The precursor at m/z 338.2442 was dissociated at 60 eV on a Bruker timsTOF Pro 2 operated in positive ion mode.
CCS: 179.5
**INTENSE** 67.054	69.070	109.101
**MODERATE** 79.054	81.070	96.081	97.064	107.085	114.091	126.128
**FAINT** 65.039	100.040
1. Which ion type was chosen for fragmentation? [M+H]+
2. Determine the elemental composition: C18H31N3O3
3. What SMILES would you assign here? CC(=O)NCC(=O)NCC1CCC(CNC(=O)C2(C)CCC2)CC1
